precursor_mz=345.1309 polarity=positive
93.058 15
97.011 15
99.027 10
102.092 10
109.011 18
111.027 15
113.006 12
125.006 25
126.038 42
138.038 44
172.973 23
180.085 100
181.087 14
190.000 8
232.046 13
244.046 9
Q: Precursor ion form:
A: [M+H]+
Q: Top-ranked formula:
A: C15H24N2O3S2
Q: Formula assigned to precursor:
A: C15H25N2O3S2+
Q: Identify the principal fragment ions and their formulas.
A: 180.085 C10H14NS+; 172.973 C6H5O2S2+; 138.038 C7H8NS+; 126.038 C6H8NS+; 109.011 C6H5S+
Q: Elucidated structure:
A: CC1CN(S(=O)(=O)c2ccc(CCNC(=O)C(C)(C)C)s2)C1
Q: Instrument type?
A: Bruker timsTOF Pro 2
Q: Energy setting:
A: 40 eV
Q: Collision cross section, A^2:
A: 170.8
